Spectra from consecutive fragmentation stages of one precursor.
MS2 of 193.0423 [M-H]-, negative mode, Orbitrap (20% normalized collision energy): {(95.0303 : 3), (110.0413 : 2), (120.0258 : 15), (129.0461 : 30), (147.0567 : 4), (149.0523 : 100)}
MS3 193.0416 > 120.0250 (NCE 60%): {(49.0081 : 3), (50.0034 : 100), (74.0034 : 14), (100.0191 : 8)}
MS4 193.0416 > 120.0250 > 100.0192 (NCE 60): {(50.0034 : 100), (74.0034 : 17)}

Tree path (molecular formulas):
C9H6FN2O2- -(C2H3NO2)-> C7H3FN- -(FH)-> C7H2N-
formula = C9H7FN2O2
smiles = Cn1ncc2ccc(F)c(C(=O)O)c21
